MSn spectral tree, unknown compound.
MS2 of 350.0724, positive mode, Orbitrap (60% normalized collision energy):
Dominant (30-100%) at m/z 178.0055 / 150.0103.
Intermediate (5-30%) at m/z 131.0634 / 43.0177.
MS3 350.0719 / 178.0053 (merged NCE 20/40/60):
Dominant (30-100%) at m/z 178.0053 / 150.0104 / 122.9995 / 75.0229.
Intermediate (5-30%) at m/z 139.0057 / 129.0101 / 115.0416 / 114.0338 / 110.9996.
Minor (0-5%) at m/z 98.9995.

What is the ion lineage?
C16H17ClN3O2S+, minus C7H12N2OS gives C9H5ClNO+
1. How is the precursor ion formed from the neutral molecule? [M+H]+
2. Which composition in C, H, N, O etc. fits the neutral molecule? C16H16ClN3O2S
3. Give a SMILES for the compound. CCSC1=NCCN1C(=O)c1c(-c2ccccc2Cl)noc1C
